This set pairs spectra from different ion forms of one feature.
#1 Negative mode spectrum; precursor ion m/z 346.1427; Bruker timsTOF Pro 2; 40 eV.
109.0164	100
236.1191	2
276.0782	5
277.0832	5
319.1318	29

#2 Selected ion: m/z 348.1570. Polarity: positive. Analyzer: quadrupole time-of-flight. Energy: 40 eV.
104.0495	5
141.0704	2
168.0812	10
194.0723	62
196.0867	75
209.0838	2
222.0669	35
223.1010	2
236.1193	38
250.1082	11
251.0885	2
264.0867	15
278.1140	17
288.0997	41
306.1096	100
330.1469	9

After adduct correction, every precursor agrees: 347.1500 from 346.1427 as [M-H]-, 347.1497 from 348.1570 as [M+H]+.
Question: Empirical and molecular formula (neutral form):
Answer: C18H17N7O
Question: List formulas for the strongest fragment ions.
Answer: from the [M+H]+ precursor, 306.1096 C15H12N7O+; 288.0997 C15H10N7+; 236.1193 C15H14N3+; 196.0867 C12H10N3+; 194.0723 C12H8N3+
Question: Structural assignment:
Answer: CC(C)n1ncc2c(C(=O)Nc3nnc[nH]3)cc(-c3ccccc3)nc21
Question: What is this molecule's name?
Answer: 6-phenyl-1-(propan-2-yl)-N-(4H-1,2,4-triazol-3-yl)-1H-pyrazolo[3,4-b]pyridine-4-carboxamide
